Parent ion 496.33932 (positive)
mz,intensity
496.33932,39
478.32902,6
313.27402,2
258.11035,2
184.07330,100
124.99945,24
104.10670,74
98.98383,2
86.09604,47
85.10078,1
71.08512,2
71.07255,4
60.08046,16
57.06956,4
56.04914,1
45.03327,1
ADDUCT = [M]+
FORMULA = C24H51NO7P+
NEUTRAL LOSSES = H2O (water) to 478.32902
DIAGNOSTIC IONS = 184.07330 = phosphocholine head group; 104.10670 = choline; 60.08046 = protonated trimethylamine; 57.06956 = butyl cation
CLASS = Glycerophospholipids / Glycerophosphocholines
SMILES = C(CCCCCCCCC)CCCCCC(=O)OCC(O)COP(=O)(O)OCC[N+](C)(C)C
INSTRUMENT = Orbitrap ID-X
COLLISION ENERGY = stepped or merged NCE 20/30/60
